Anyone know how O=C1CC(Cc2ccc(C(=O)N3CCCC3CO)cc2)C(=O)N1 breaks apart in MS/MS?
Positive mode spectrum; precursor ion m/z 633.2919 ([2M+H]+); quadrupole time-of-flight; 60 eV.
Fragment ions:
84.082 13 C5H10N+
216.066 100 C12H10NO3+
299.141 2 C17H19N2O3+
317.151 11 C17H21N2O4+
